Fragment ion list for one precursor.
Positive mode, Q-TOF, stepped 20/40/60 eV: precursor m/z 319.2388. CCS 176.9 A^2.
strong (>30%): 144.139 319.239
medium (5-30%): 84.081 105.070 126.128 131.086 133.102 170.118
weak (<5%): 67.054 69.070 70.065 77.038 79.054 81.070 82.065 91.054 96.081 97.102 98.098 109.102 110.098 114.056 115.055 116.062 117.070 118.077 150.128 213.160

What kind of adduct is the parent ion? [M+H]+
Can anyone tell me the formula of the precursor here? C19H31N2O2+
Assign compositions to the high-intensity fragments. 170.118 C9H16NO2+; 144.139 C8H18NO+; 133.102 C10H13+; 131.086 C10H11+; 126.128 C8H16N+; 105.070 C8H9+; 97.102 C7H13+; 84.081 C5H10N+
m/z 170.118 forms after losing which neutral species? C10H15N
Top-ranked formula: C19H30N2O2
Annotated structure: CCC1(CO)CCN(C(=O)NCCc2c(C)cccc2C)CC1
